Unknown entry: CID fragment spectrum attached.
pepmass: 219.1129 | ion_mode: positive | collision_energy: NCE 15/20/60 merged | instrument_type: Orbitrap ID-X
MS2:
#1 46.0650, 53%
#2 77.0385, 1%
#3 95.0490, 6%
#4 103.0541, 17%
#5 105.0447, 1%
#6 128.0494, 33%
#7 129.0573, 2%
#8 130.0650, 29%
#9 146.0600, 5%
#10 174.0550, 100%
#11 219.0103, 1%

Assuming [M+H]+, what neutral mass results? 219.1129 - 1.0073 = 218.1056 Da.
For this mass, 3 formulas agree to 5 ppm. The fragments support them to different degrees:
C12H14N2O2 +0.4 ppm, 100%
C7H15ClN6 +4.4 ppm, 21%
C9H15FN2O3 -4.8 ppm, 24%
The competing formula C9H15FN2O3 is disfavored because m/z 174.0550, explained by C12H14N2O2 as C10H8NO2+, is not a subformula ion of it.
The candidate C12H14N2O2 wins on explained fragment intensity; error +0.4 ppm, RDBE 7.
Top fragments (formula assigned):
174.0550 C10H8NO2+, loss of dimethylamine or ethylamine (C2H7N)
146.0600 C9H8NO+, loss of C3H7NO
130.0650 C9H8N+, loss of C3H7NO2; indolylmethyl (quinolinium)
128.0494 C9H6N+, loss of C3H9NO2
46.0650 C2H8N+, loss of C10H7NO2
In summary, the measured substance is CN(C)Cc1c[nH]c2cc(C(=O)O)ccc12, of composition C12H14N2O2.
Be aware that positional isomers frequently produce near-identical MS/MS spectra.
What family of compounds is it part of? Organoheterocyclic compounds > Indoles and derivatives
